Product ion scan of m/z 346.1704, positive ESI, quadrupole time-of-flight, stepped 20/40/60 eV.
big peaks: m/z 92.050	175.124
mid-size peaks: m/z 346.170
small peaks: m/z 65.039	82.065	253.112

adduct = [M+H]+
neutral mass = 345.1623
fragments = 175.124 C11H15N2+, 92.050 C6H6N+
formula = C17H23N5OS
rdbe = 9
smiles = CCCc1nnc(NC(=O)C2CCCCN2Cc2cccnc2)s1
